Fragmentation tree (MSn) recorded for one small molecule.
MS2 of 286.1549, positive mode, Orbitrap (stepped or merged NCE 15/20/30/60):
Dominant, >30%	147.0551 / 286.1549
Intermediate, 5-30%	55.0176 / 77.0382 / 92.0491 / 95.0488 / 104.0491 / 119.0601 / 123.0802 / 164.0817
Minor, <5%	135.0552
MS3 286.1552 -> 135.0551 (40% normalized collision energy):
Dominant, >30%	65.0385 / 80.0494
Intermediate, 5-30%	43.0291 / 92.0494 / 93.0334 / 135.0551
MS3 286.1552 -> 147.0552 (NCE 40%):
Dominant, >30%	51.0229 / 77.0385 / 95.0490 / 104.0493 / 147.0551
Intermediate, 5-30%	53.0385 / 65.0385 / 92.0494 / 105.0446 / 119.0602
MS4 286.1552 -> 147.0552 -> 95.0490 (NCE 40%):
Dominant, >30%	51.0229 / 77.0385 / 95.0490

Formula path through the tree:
C16H20N3O2+ -(C9H13NO)-> C7H7N2O+
C16H20N3O2+ -(C8H13NO)-> C8H7N2O+ -(C2N2)-> C6H7O+
- Adduct: [M+H]+
- MolecularFormula: C16H19N3O2
- Structure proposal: c1c(CNC(=O)C2CC23CCCC3)ccc2c(N)noc12
- Which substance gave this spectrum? N-[(3-amino-1,2-benzoxazol-6-yl)methyl]spiro[2.4]heptane-1-carboxamide
